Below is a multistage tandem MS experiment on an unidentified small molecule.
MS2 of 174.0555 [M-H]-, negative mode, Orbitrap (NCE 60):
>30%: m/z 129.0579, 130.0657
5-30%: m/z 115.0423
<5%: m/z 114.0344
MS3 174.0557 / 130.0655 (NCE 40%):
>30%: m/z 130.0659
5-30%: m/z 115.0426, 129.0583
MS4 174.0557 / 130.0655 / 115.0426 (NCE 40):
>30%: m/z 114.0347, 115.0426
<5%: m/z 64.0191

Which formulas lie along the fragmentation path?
C10H8NO2-, minus CO2 gives C9H8N-, minus CH3 gives C8H5N-
{"formula": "C10H9NO2", "name": "4-Methyl-1H-indole-2-carboxylic acid", "smiles": "Cc1cccc2[nH]c(C(=O)O)cc12"}
